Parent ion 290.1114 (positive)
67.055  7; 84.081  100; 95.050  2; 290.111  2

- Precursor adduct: [M+H]+
- Formula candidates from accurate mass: C12H14F3N3O2 (+1.1 ppm), C17H17ClFN (+2.7 ppm), C9H16ClN7O2 (-4.4 ppm), C7H17F2N5O3S (+7.3 ppm); 27 CHNOPSFCl formulas within 10 ppm
- What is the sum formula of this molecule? C12H14F3N3O2
- SMILES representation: NC1(C(=O)Nc2cc(C(F)(F)F)c[nH]c2=O)CCCC1
- Which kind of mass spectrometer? Bruker timsTOF Pro 2
- Collision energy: 20/40/60 eV combined
- Collision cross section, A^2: 163.7
